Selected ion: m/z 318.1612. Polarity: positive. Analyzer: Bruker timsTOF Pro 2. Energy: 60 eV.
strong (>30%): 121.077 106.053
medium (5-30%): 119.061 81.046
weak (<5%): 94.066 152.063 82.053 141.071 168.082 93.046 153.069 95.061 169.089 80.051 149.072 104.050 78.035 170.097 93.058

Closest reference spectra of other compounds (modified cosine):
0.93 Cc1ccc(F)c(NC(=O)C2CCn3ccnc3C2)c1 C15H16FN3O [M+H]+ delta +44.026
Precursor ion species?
[M+H]+
Candidate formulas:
C9H24FN5O4S (+2.0 ppm), C20H19N3O (+3.5 ppm), C15H25FNO3P (-5.3 ppm), C9H25ClFN7S (-8.0 ppm), C13H16FN9 (+8.4 ppm); 29 CHNOPSFCl formulas within 10 ppm
Elemental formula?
C20H19N3O
Structure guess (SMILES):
O=C(Nc1ccc(-c2ccccc2)cc1)C1CCn2ccnc2C1
